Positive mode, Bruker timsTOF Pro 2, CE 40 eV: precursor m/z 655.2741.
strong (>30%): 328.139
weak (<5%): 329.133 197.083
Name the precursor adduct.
[2M+H]+
MONOISOTOPIC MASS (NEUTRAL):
327.1331
Which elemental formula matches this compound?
C16H17N5O3
Propose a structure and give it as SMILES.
COc1ccc(C)cc1N1CCn2c1nc1c2c(=O)[nH]c(=O)n1C
